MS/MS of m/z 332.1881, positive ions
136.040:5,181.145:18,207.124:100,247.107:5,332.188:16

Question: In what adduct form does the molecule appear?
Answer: [M+H]+
Question: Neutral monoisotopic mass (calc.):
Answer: 331.1808
Question: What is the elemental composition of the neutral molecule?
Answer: C17H22FN5O
Question: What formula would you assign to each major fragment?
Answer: 207.124 C10H15N4O+, 181.145 C9H17N4+, 136.040 C5H4N4O+
Question: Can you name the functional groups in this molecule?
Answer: urea; benzene ring; aryl fluoride
Question: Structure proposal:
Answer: O=C(NCCc1nnc2n1CCCCC2)NCc1ccc(F)cc1
Question: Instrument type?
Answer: Bruker timsTOF Pro 2
Question: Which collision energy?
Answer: 20 eV
Question: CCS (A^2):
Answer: 182.1
